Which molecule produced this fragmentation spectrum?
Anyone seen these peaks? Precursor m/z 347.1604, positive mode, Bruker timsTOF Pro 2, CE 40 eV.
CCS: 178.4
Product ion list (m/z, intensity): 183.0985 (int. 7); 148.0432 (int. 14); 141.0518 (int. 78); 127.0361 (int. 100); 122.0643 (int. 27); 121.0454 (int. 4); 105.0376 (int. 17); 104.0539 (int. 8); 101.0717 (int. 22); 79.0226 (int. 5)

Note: [M+H]+ assumed; M = 347.1604 - 1.0073 = 346.1531 Da.
How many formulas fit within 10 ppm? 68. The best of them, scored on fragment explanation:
C11H22N8O3S -1.3 ppm, 100%
C16H24F2N2O2S +1.4 ppm, 100%
C13H25F3N2O3S -1.9 ppm, 97%
C10H26N4O7S +2.6 ppm, 99%
C16H27FN2OS2 -5.1 ppm, 95%
In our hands C16H24F2N2O2S and C11H22N8O3S covered the product ions equally; we went with C16H24F2N2O2S (+1.4 ppm, RDBE 5).
Fragment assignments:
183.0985 C11H13F2+, loss of C5H12N2O2S
148.0432 C5H10NO2S+, loss of C11H15F2N
127.0361 C7H5F2+, loss of C9H20N2O2S
122.0643 C4H12NOS+, loss of C12H13F2NO
105.0376 C4H9OS+, loss of C12H16F2N2O
104.0539 C4H10NS+, loss of C12H15F2NO2
101.0717 C4H9N2O+, loss of C12H16F2OS
79.0226 C2H7OS+, loss of C14H18F2N2O
These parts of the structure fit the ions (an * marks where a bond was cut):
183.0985 *C(c1ccc(F)cc1F)C(C)(C)C
148.0432 *C(=O)NC(C)CS(C)=O
127.0361 *C(*)c1ccc(F)cc1F
122.0643 *NC(C)CS(C)=O
Formula C16H24F2N2O2S - structure N(C(=O)NC(C)CS(C)=O)C(c1ccc(F)cc1F)C(C)(C)C.
